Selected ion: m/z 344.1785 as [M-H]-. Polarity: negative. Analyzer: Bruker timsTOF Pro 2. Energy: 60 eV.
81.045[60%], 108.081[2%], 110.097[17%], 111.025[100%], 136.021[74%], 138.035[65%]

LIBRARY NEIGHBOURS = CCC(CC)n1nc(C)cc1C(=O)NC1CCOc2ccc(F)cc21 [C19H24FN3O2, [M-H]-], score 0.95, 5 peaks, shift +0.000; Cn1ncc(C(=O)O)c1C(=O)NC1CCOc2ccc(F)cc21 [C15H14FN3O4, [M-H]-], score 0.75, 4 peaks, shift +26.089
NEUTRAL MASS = 345.1853
FORMULA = C19H24FN3O2
SMILES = CCC(CC)n1nc(C)cc1C(=O)NC1CCOc2c(F)cccc21
